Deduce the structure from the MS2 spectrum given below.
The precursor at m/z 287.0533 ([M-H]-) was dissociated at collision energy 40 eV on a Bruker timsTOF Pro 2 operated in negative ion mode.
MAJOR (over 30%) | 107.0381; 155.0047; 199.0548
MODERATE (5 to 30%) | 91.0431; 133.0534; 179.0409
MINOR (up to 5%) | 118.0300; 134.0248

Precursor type [M-H]-; M(neutral) = 287.0533 + 1.0073 = 288.0606 Da.
Within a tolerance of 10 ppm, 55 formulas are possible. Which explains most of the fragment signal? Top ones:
C9H10F2N6OS +0.3 ppm, 100%
C11H16N2O3S2 +1.2 ppm, 100%
C10H11F2N4O2P +6.3 ppm, 100%
Equal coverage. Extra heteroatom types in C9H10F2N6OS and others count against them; C11H16N2O3S2 stands (+1.2 ppm, RDBE 5).
Working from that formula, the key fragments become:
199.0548 C8H11N2O2S-, loss of C3H4OS
179.0409 C9H9NOS-, loss of C2H6NO2S
155.0047 C6H5NO2S-, loss of C5H10NOS
133.0534 C8H7NO-, loss of C3H8NO2S2
118.0300 C7H4NO-, loss of C4H11NO2S2
91.0431 C6H5N-, loss of C5H10NO3S2
Which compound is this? N-[4-(dimethylsulfamoyl)phenyl]-2-(methylsulfanyl)acetamide, C11H16N2O3S2, SMILES CSCC(=O)Nc1ccc(S(=O)(=O)N(C)C)cc1.
